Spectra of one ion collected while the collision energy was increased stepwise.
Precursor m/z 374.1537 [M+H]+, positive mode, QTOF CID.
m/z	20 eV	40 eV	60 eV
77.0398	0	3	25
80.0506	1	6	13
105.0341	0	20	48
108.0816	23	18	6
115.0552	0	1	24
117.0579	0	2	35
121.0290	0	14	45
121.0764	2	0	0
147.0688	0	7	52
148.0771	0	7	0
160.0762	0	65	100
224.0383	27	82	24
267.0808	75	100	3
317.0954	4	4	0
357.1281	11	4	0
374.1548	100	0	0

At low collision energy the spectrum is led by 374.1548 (C19H24N3O3S+); at high energy, 160.0762 (C10H10NO+) takes over.
{"fragments": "357.1281 C19H21N2O3S+; 267.0808 C12H15N2O3S+; 224.0383 C10H10NO3S+; 160.0762 C10H10NO+; 147.0688 C9H9NO+; 117.0579 C8H7N+; 115.0552 C9H7+; 108.0816 C7H10N+", "formula": "C19H23N3O3S", "smiles": "C=CCNS(=O)(=O)c1ccc(C(=O)N2CCn3cccc3C2CC)cc1"}
